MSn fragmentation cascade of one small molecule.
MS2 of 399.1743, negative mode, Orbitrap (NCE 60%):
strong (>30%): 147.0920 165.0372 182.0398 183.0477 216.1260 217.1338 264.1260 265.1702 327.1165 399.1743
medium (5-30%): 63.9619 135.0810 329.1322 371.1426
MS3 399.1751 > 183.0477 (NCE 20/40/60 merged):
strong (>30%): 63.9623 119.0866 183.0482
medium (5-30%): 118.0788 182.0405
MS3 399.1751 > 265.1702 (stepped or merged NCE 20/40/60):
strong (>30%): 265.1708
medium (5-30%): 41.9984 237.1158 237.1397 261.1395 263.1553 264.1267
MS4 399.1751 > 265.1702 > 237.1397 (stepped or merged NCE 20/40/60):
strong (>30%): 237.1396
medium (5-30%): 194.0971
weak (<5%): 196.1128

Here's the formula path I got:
C22H27N2O3S- -(C13H16N2O)-> C9H11O2S-
ADDUCT: [M-H]-
FORMULA: C22H28N2O3S
SMILES: Cc1cc(C)c(S(=O)(=O)Nc2ccc3c(c2)N(C(=O)C(C)C)CCC3)cc1C
